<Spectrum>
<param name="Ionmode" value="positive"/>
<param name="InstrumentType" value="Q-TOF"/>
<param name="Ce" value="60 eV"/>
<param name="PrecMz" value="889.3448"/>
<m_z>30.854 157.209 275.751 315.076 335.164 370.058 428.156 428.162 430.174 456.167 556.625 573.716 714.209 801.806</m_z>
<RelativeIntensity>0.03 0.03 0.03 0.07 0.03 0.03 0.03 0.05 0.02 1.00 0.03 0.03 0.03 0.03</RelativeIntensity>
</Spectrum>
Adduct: [2M+Na]+
Formula: C20H27N5O4S
Precursor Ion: C40H54N10NaO8S2+
Fragments: 456.167 C20H27N5NaO4S+
